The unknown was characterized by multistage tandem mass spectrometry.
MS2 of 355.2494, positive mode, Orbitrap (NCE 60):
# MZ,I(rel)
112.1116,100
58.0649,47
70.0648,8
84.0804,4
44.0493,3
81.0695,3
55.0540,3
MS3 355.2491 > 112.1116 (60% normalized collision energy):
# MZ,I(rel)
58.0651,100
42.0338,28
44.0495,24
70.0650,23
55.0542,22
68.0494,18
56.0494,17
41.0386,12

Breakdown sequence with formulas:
C21H31N4O+ -(C14H17N3O)-> C7H14N+
How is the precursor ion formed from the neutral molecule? [M+H]+
Formula: C21H30N4O
Proposed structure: Cc1ccc2[nH]c(C(=O)N3CCN(CC4CCCCN4C)CC3)cc2c1
